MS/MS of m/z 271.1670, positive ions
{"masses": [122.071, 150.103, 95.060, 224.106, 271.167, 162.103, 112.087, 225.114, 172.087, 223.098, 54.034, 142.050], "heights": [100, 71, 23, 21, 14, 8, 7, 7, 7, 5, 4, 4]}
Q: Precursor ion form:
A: [M+H]+
Q: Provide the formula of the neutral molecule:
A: C14H18N6
Q: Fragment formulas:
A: 224.106 C13H12N4+; 162.103 C9H12N3+; 150.103 C8H12N3+; 122.071 C6H8N3+; 95.060 C5H7N2+
Q: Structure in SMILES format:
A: Cn1nc(N)c2c1CN(c1ncnc3c1CCCC3)C2
Q: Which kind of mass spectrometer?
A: Orbitrap ID-X
Q: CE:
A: NCE 45%
